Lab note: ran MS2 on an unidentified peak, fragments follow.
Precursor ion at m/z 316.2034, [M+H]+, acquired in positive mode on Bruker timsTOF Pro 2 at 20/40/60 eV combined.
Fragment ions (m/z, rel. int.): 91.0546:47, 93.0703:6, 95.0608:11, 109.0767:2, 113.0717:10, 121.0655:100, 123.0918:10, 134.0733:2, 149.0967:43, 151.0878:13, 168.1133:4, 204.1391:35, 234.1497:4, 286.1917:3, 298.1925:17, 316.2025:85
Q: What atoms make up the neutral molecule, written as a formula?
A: C18H25N3O2
Q: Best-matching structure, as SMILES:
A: COc1ccccc1CC(C)NC1CCOC1c1nccn1C
